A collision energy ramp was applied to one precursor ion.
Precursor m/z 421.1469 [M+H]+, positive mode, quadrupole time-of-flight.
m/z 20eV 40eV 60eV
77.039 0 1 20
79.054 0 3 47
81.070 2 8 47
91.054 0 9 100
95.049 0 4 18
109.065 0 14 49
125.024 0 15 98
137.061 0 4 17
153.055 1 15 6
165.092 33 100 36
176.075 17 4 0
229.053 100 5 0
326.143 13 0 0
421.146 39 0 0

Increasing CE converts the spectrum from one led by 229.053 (C10H13O4S+) to one led by 91.054 (C7H7+).
Fragments	326.143 C16H24NO4S+; 229.053 C10H13O4S+; 176.075 C7H14NO2S+; 165.092 C10H13O2+; 137.061 C8H9O2+; 109.065 C7H9O+; 91.054 C7H7+; 81.070 C6H9+
Formula	C17H28N2O6S2
Smiles	CCOc1ccc(S(=O)(=O)NC2CCCCC2NS(C)(=O)=O)cc1OCC
